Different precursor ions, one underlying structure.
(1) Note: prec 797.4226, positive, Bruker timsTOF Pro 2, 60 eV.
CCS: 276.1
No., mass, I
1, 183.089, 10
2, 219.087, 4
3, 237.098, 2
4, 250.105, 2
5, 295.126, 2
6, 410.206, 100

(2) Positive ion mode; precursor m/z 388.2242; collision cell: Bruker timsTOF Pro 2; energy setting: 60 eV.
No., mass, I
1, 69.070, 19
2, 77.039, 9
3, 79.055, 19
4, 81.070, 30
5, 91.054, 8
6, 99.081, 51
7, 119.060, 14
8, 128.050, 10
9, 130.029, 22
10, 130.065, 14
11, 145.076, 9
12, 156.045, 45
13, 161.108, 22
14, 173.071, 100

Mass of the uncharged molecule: 387.2167 from 797.4226 as [2M+Na]+, 387.2169 from 388.2242 as [M+H]+.
Assigned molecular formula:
C21H29N3O4
Fragmentation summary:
from the [2M+Na]+ precursor, 410.206 C21H29N3NaO4+; 183.089 C10H12N2Na+
In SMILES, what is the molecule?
CON(CC1CCOCC1)C(=O)CCc1nc(-c2ccc(C(C)C)cc2)no1
Which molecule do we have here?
N-methoxy-N-[(oxan-4-yl)methyl]-3-{3-[4-(propan-2-yl)phenyl]-1,2,4-oxadiazol-5-yl}propanamide
